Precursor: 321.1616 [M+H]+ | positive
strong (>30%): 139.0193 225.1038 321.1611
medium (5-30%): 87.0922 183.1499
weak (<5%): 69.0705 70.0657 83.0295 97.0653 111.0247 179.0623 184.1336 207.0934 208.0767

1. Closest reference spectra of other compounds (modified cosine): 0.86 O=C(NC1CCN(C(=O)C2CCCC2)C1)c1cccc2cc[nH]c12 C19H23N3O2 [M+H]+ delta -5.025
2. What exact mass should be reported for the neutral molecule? 320.1536
3. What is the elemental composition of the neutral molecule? C17H21FN2O3
4. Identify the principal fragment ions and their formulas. 225.1038 C11H14FN2O2+; 183.1499 C10H19N2O+; 139.0193 C7H4FO2+
5. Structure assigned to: N-(1-cyclopentanecarbonylpyrrolidin-3-yl)-2-fluoro-4-hydroxybenzamide
6. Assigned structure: O=C(NC1CCN(C(=O)C2CCCC2)C1)c1ccc(O)cc1F
7. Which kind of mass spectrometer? Bruker timsTOF Pro 2
8. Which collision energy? stepped 20/40/60 eV
9. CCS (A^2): 176.2
